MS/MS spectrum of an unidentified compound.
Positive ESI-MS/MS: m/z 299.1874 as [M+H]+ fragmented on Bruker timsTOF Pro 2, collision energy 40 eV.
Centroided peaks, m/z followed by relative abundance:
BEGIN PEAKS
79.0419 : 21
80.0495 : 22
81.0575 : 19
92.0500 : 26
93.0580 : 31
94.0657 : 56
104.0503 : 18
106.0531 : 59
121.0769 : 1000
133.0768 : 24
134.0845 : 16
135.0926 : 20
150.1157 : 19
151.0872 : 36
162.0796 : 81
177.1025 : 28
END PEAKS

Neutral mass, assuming [M+H]+: 299.1874 - 1.0073 = 298.1801 Da.
Even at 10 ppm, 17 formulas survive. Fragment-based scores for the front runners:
C14H23FN4O2 -1.3 ppm, 100%
C17H22N4O +2.6 ppm, 100%
C15H27N2O2P -3.0 ppm, 100%
Parsimony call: C17H22N4O (+2.6 ppm, RDBE 9) beats C14H23FN4O2, which covers the fragments equally but needs more heteroatom kinds.
Subformula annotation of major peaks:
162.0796 C9H10N2O+, loss of C8H13N2
151.0872 C8H11N2O+, loss of C9H12N2
121.0769 C7H9N2+, loss of C10H14N2O
106.0531 C6H6N2+, loss of C11H17N2O
Record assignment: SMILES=CN(C)c1ccnc(C(=O)N(C)c2ccccc2N(C)C)c1; formula=C17H22N4O
